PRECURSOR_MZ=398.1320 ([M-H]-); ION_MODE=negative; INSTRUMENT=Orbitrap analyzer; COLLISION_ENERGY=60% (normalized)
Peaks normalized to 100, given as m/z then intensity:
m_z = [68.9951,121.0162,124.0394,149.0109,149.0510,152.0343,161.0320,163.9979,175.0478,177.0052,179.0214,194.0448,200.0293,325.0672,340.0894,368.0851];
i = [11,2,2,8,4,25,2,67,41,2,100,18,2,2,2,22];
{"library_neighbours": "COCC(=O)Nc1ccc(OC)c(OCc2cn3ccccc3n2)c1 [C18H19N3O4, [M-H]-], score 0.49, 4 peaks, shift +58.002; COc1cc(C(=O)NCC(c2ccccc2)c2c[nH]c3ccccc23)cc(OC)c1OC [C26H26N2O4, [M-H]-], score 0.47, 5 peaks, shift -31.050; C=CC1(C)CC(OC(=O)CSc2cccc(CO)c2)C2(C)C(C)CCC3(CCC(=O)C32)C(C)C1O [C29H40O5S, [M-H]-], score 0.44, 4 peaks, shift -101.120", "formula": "C18H20F3N3O4", "smiles": "COc1cc(NC(=O)Cn2nc(C(F)(F)F)c3c2CCC3)cc(OC)c1OC", "name": "2-[3-(trifluoromethyl)-5,6-dihydrocyclopenta[c]pyrazol-1(4H)-yl]-N-(3,4,5-trimethoxyphenyl)acetamide"}
